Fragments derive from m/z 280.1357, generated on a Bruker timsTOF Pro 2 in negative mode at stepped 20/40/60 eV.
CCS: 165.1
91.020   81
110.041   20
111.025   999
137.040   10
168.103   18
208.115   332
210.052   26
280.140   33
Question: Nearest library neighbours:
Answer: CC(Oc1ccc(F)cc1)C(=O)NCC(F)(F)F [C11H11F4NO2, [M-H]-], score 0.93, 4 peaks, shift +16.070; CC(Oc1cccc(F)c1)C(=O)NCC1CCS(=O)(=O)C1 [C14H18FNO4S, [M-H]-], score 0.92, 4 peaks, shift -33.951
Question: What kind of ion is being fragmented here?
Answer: [M-H]-
Question: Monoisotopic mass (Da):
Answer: 281.1427
Question: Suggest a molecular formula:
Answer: C15H20FNO3
Question: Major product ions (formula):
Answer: 208.115 C12H15FNO-, 111.025 C6H4FO-
Question: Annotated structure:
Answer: CC(Oc1cccc(F)c1)C(=O)NC(C)C1CCOC1
